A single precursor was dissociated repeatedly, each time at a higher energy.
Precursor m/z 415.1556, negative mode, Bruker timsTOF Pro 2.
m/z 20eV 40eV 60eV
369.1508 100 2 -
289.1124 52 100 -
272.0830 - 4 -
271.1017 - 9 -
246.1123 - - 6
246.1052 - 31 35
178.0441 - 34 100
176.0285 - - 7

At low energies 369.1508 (C18H21N6OS-) dominates the spectrum; 178.0441 (C8H8N3S-) does so at high energies.
Adduct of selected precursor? [M+HCOO]-. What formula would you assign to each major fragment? 369.1508 C18H21N6OS-, 289.1124 C14H17N4OS-, 178.0441 C8H8N3S-. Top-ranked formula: C18H22N6OS. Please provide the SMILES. Cc1sc2ncnc(N3CCC(C(=O)NCc4c[nH]cn4)CC3)c2c1C.
